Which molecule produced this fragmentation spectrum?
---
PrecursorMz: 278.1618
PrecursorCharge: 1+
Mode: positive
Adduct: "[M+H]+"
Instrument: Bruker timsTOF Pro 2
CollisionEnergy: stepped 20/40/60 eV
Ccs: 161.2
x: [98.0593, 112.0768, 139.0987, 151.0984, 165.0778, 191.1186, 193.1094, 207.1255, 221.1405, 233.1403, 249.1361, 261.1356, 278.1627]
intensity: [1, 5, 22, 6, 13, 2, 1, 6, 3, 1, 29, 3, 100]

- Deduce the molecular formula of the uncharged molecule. C13H19N5O2
- Structure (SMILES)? Cc1nnc(NC(=O)C2(C)CCC(=O)NC2)n1C1CC1
